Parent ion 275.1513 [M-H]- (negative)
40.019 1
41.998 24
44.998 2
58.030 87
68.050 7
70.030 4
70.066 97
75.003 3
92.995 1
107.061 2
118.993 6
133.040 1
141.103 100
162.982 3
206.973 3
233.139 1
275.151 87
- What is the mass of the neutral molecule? 276.1586
- Candidate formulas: C14H20N4O2 (-0.2 ppm), C14H28OS2 (+1.5 ppm), C11H21FN4O3 (-4.3 ppm); 6 CHNOPSFCl formulas within 5 ppm
- Which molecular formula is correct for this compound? C14H20N4O2
- Fragmentation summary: 141.103 C7H13N2O-; 70.066 C4H8N-; 68.050 C4H6N-; 58.030 C2H4NO-; 41.998 CNO-
- Count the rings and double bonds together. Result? 7
- 2D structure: c1(C)cnccc1NC(=O)N1CCCN(C(C)=O)CC1
- Instrument: Orbitrap ID-X, MSn scans merged into one pseudo-MS2
- Collision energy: stepped or merged NCE 20/30/40/60
